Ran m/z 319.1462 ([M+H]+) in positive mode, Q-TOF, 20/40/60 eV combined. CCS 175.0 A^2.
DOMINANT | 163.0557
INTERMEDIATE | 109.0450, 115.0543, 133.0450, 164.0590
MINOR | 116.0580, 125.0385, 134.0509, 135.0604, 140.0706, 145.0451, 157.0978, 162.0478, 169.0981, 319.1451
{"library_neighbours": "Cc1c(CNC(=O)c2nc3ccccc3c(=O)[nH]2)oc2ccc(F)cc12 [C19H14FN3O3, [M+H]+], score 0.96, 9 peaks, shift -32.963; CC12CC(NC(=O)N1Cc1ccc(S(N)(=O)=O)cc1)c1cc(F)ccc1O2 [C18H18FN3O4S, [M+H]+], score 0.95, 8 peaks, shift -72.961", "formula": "C17H19FN2O3", "fragments": "163.0557 C10H8FO+, 157.0978 C7H13N2O2+, 145.0451 C10H6F+, 140.0706 C7H10NO2+, 135.0604 C9H8F+, 133.0450 C9H6F+, 115.0543 C9H7+, 109.0450 C7H6F+", "smiles": "Cc1c(CNC(=O)C2CCN(C)C(=O)C2)oc2ccc(F)cc12"}
